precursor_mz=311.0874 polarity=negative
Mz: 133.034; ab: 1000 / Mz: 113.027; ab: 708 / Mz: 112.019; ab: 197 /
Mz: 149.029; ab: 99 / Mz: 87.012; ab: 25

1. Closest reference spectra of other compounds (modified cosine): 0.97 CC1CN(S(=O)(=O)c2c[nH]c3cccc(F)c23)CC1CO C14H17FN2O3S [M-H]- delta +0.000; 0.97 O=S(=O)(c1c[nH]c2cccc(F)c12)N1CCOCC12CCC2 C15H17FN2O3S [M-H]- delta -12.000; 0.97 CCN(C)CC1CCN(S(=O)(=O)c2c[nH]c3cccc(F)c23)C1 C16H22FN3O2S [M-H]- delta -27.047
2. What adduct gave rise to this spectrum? [M-H]-
3. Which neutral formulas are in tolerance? C14H17FN2O3S (+0.9 ppm), C16H18ClFO3 (+5.9 ppm), C15H18FO4P (+6.4 ppm), C12H16F4N2OS (+8.7 ppm), C10H13FN8OS (+9.5 ppm); 57 CHNOPSFCl formulas within 10 ppm
4. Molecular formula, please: C14H17FN2O3S
5. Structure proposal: CC1COCCN(S(=O)(=O)c2c[nH]c3cccc(F)c23)C1
6. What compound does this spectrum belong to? 4-fluoro-3-[(6-methyl-1,4-oxazepan-4-yl)sulfonyl]-1H-indole
7. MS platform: Bruker timsTOF Pro 2
8. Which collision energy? 60 eV
9. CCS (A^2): 163.7
